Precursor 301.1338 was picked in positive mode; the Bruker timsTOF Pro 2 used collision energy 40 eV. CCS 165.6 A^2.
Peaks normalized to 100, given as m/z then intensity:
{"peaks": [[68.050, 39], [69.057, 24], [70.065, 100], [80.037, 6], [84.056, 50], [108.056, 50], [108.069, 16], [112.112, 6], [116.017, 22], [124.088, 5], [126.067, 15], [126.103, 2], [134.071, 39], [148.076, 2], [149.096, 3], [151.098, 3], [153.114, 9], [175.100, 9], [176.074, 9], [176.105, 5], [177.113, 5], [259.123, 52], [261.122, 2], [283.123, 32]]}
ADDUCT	[M+H]+
NEUTRAL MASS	300.1256
PRECURSOR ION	C12H21N4O3S+
FRAGMENTS	283.123 C12H19N4O2S+; 259.123 C10H19N4O2S+; 134.071 C7H8N3+; 108.056 C5H6N3+; 84.056 C3H6N3+; 70.065 C4H8N+; 69.057 C4H7N+; 68.050 C4H6N+
NEUTRAL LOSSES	H2O (water) to 283.123, C2H2O (ketene) to 259.123
DIAGNOSTIC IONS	70.065 = pyrrolinium (proline/pyrrolidine immonium)
FORMULA	C12H20N4O3S
RDBE	5
GROUPS	amide; sulfonamide; pyrrolidine; pyrazole
NAME	N-{1-[1-(propane-1-sulfonyl)pyrrolidin-3-yl]-1H-pyrazol-3-yl}acetamide
SMILES	CCCS(=O)(=O)N1CCC(n2ccc(NC(C)=O)n2)C1
